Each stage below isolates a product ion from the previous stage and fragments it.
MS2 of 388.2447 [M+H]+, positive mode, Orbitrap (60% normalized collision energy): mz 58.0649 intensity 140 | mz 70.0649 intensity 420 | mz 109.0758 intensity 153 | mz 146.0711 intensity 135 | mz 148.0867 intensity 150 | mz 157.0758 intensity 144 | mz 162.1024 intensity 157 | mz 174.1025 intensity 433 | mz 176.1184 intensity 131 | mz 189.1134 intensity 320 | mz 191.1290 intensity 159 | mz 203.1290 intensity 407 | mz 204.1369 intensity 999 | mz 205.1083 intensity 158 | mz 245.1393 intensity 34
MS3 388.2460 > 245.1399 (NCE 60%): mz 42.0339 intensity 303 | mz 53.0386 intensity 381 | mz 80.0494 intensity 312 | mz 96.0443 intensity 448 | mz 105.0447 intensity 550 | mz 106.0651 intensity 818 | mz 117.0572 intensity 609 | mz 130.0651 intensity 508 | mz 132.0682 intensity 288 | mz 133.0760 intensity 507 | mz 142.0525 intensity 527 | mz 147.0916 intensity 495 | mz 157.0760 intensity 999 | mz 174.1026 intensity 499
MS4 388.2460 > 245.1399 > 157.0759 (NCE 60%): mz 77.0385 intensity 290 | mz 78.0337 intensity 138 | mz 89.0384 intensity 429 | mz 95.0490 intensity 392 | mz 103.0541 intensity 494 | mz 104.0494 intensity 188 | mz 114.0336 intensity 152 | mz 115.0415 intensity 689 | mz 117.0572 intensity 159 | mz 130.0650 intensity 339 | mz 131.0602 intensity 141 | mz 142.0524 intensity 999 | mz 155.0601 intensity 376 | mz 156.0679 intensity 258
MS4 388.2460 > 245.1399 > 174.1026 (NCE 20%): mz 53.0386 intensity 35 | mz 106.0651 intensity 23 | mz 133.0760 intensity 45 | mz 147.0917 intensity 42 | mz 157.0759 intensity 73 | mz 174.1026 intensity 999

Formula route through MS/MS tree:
C19H30N7O2+ -(C6H13N3O)-> C13H17N4O+ -(C3H8N2O)-> C10H9N2+
C19H30N7O2+ -(C6H13N3O)-> C13H17N4O+ -(C3H5NO)-> C10H12N3+
Which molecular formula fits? C19H29N7O2. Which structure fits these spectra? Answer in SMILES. CCc1noc(CN(C)C(=O)c2nc(C)c(C)c(N3CCC(N(C)C)C3)n2)n1.
